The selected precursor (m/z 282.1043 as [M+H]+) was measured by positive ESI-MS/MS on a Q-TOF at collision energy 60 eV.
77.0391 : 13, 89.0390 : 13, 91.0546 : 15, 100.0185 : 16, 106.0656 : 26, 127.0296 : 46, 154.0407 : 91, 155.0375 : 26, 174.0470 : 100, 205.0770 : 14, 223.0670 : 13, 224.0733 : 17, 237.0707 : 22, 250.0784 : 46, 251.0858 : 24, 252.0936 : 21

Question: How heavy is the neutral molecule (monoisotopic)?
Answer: 281.0964
Question: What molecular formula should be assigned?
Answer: C16H12FN3O
Question: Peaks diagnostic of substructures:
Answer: 91.0546 = benzyl/tropylium, 77.0391 = phenyl
Question: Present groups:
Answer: aniline nitrogen; benzene ring; pyrimidine; aryl fluoride
Question: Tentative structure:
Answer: Fc1cccc2c(Nc3ccc4c(c3)COC4)ncnc12
